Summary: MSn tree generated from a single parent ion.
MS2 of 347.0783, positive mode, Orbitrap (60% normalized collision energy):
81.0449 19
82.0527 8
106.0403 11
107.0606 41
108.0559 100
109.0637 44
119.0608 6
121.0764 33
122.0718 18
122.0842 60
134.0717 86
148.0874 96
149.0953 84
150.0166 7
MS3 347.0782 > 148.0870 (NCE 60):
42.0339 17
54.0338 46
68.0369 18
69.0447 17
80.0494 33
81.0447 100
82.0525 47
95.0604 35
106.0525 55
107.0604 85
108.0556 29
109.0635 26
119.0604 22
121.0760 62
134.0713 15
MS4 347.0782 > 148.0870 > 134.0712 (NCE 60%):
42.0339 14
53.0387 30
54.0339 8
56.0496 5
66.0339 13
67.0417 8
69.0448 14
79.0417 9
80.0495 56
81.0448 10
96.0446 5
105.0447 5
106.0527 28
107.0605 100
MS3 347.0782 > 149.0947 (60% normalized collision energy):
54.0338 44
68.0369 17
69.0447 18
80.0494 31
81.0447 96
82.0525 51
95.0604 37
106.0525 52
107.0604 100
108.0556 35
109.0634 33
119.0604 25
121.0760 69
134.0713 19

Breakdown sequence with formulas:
C13H14F3N4O2S+ -(C5H4F3NO2S)-> C8H10N3+ -(CH2)-> C7H8N3+
C13H14F3N4O2S+ -(C5H3F3NO2S)-> C8H11N3+
ADDUCT: [M+H]+
FORMULA: C13H13F3N4O2S
SMILES: O=S(=O)(Nc1cnc(CC2CC2)nc1)c1c[nH]c(C(F)(F)F)c1
